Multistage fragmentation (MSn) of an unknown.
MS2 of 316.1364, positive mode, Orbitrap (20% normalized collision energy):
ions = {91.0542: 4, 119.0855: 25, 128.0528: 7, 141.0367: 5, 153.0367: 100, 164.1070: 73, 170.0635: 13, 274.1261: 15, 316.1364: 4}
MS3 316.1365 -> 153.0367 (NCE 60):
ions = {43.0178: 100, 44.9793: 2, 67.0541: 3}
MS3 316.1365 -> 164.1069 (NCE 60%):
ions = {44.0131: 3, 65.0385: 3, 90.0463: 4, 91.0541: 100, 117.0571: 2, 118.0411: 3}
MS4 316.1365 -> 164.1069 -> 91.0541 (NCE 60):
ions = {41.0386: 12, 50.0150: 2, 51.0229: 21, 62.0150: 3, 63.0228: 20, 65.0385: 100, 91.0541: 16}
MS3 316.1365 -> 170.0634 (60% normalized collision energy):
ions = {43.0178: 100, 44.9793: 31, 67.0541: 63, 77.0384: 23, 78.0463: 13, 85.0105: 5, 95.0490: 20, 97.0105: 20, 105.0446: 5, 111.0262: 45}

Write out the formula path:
C18H22NO2S+ -(C10H13NO)-> C8H9OS+
C18H22NO2S+ -(C8H8OS)-> C10H14NO+ -(C3H7NO)-> C7H7+
C18H22NO2S+ -(C10H10O)-> C8H12NOS+
Adduct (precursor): [M+H]+. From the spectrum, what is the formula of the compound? C18H21NO2S. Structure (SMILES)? C(CC)(C(=O)NCCc1ccc(C(C)=O)s1)c1ccccc1.
